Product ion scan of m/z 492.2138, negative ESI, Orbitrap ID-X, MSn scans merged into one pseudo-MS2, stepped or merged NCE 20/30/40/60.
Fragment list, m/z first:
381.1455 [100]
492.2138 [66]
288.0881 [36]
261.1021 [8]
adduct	[M-H]-
formula	C28H27N7O2
groups	amide, tertiary amine, aniline nitrogen, benzene ring, pyridine, pyrimidine
smiles	CN(C)CC=CC(=O)Nc1cccc(C(=O)Nc2ccc(Nc3nccc(-c4cccnc4)n3)cc2)c1
name	JNK-IN-7
